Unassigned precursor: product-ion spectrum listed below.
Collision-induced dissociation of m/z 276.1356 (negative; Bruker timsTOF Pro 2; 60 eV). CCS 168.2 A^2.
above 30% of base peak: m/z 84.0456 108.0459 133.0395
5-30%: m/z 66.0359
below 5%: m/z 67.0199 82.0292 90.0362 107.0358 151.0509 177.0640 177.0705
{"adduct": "[M-H]-", "formula": "C14H19N3O3", "smiles": "Cc1ccc(C(=O)NC(C)CN2CCCC2=O)c(=O)[nH]1", "name": "6-methyl-2-oxo-N-[1-(2-oxopyrrolidin-1-yl)propan-2-yl]-1,2-dihydropyridine-3-carboxamide"}
